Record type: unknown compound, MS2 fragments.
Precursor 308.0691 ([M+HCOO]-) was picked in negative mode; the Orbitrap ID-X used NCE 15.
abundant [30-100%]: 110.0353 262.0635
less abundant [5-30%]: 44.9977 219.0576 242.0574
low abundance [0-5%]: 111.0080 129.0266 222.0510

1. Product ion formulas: 262.0635 C9H10F2N3O4-, 242.0574 C9H9FN3O4-, 222.0510 C9H8N3O4-, 219.0576 C8H9F2N2O3-, 110.0353 C4H4N3O-
2. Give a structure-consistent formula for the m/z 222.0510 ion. C9H8N3O4-
3. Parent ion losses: CH2O2 (formic acid from the adduct) to 262.0635
4. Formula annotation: C9H11F2N3O4
5. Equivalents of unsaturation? 5
6. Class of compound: Nucleosides, nucleotides, and analogues > Pyrimidine nucleosides > Pyrimidine 2-deoxyribonucleosides
7. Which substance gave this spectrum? gemcitabine
8. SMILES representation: Nc1ccn(C2OC(CO)C(O)C2(F)F)c(=O)n1
